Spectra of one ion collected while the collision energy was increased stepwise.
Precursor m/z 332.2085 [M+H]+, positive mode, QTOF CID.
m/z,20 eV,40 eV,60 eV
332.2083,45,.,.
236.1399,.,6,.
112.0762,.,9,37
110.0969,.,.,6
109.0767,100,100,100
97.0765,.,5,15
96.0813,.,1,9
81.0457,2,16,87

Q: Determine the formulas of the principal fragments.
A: 112.0762 C6H10NO+, 109.0767 C6H9N2+, 97.0765 C5H9N2+, 81.0457 C4H5N2+
Q: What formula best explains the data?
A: C17H25N5O2
Q: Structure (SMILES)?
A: CCn1cncc1CN1CCCC(O)(Cc2nc(C3CC3)no2)C1
